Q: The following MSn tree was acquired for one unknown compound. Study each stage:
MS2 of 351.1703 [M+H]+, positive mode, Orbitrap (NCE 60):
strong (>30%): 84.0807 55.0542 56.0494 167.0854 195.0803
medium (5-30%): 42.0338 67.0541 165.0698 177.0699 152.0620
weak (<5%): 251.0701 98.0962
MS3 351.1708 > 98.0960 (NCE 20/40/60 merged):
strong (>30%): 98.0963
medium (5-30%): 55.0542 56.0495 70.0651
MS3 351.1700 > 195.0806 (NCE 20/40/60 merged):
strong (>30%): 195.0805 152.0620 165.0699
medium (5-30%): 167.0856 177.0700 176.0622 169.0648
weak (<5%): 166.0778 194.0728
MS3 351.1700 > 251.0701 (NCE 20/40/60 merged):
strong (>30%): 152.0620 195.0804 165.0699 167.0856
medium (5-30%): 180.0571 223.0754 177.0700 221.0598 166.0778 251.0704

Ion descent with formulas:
C21H23N2O3+ -(C7H12N2O2)-> C14H11O+
C21H23N2O3+ -(C5H12N2)-> C16H11O3+
Question: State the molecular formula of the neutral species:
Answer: C21H22N2O3
Question: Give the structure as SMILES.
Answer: COc1ccccc1-c1cccc2cc(C(=O)NC3CCNCC3)oc12
